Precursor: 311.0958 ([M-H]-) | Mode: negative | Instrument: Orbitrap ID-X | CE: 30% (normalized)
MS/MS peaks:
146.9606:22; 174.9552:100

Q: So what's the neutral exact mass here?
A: 312.1029
Q: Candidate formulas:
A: C18H17ClN2O (+0.4 ppm), C8H20N6O3S2 (-2.4 ppm), C12H21FO6S (-3.9 ppm); 26 CHNOPSFCl formulas within 5 ppm
Q: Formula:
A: C18H17ClN2O
Q: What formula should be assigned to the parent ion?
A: C18H16ClN2O-
